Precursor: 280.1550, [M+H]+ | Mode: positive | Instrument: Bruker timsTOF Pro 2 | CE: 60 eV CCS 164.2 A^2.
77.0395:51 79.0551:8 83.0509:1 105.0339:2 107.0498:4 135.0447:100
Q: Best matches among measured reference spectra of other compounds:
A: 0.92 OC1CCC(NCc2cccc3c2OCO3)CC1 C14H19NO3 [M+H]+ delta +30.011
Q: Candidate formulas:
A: C15H21NO4 (+2.4 ppm), C13H18FN5O (-6.5 ppm), C12H25NO4S (-9.7 ppm); 14 CHNOPSFCl formulas within 10 ppm
Q: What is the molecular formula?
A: C15H21NO4
Q: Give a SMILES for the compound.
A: O=C(NCC1(CCO)CCOC1)c1occ2c1CCC2
